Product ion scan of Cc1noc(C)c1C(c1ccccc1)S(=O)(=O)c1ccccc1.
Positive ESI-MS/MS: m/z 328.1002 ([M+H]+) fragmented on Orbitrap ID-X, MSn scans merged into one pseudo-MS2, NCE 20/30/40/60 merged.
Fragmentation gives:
    '186.0913' '1000' = C12H12NO+
    '143.0729' '353' = C10H9N+
    '144.0807' '248' = C10H10N+
    '328.0998' '126' = C18H18NO3S+
    '128.0494' '63'
    '103.0541' '43'
    '43.0178' '41'
    '115.0541' '35'
    '95.0490' '30' = C6H7O+
    '168.0808' '26' = C12H10N+
    '142.0651' '25' = C10H8N+
    '146.0599' '24'
    '77.0385' '24' = C6H5+
    '167.0729' '21'
